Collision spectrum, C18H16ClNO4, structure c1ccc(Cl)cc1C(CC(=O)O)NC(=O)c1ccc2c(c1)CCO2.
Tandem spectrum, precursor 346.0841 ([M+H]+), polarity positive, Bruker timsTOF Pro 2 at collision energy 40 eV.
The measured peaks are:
(147.045;1.000) C9H7O2+
(119.050;0.062) C8H7O+
(91.055;0.056) C7H7+
CCS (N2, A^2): 182.7
